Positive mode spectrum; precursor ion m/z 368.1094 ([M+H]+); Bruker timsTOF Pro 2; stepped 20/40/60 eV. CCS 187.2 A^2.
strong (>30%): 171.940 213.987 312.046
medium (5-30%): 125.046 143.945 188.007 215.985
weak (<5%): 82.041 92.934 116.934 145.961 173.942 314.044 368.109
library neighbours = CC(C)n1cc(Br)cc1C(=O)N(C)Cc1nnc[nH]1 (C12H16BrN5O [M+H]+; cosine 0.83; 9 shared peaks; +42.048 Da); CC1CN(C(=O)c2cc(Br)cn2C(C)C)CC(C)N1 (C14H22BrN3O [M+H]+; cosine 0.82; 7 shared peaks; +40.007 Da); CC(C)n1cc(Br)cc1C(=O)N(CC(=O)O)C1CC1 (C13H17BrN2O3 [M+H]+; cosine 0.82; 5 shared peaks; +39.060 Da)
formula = C15H22BrN5O
neutral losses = C4H8 (butene) to 312.046
smiles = CC(C)n1cc(Br)cc1C(=O)NCc1ncnn1C(C)(C)C
name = 4-bromo-N-[(1-tert-butyl-1H-1,2,4-triazol-5-yl)methyl]-1-(propan-2-yl)-1H-pyrrole-2-carboxamide
